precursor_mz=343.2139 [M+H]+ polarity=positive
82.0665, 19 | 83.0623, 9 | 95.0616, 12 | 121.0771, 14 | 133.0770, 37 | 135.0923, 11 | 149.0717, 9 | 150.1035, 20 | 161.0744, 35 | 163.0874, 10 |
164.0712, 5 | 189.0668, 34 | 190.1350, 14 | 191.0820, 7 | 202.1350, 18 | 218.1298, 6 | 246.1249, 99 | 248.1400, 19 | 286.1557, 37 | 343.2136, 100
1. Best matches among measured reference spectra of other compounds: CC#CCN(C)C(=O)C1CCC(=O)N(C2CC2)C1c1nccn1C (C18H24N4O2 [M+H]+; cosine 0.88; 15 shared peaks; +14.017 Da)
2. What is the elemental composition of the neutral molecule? C19H26N4O2
3. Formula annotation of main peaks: 286.1557 C16H20N3O2+; 248.1400 C13H18N3O2+; 246.1249 C13H16N3O2+; 202.1350 C12H16N3+; 189.0668 C10H9N2O2+; 150.1035 C8H12N3+; 133.0770 C8H9N2+; 82.0665 C5H8N+
4. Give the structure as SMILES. CC1=CCN(C(=O)C2CCC(=O)N(C3CC3)C2c2nccn2C)CC1
5. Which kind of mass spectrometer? Bruker timsTOF Pro 2
6. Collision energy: 20/40/60 eV combined
7. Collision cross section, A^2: 183.0
